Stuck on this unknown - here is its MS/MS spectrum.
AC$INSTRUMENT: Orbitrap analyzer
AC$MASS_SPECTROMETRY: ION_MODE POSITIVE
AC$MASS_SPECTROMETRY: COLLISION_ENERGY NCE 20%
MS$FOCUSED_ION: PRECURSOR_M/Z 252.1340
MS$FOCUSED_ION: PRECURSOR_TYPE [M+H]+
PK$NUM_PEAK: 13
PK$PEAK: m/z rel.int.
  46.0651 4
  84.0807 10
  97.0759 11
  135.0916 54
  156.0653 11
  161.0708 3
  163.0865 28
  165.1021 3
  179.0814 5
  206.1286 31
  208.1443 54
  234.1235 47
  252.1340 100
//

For [M+H]+ the neutral molecule weighs 252.1340 - 1.0073 = 251.1267.
The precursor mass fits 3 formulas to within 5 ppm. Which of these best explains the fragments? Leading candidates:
C10H19F2N3S -0.2 ppm, 14%
C12H17N3O3 -1.1 ppm, 100%
C7H18ClN7O +2.3 ppm, 11%
In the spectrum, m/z 208.1443 is attributed to C11H18N3O+ from C12H17N3O3, which C10H19F2N3S cannot reproduce.
Best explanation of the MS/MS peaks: C12H17N3O3 (-1.1 ppm, RDBE 6).
Fragment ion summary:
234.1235 C12H16N3O2+, loss of water (H2O)
208.1443 C11H18N3O+, loss of carbon dioxide (CO2)
206.1286 C11H16N3O+, loss of formic acid (or H2O + CO) (CH2O2)
179.0814 C9H11N2O2+, loss of C3H7NO
163.0865 C9H11N2O+, loss of C3H7NO2
156.0653 C7H10NO3+, loss of C5H8N2
135.0916 C8H11N2+, loss of C4H7NO3
97.0759 C5H9N2+, loss of C7H9NO3
84.0807 C5H10N+, loss of C7H8N2O3
Confirmed: n1cc(C2C(C(=O)O)CC(=O)N2CC)c(C)n1C (C12H17N3O3).
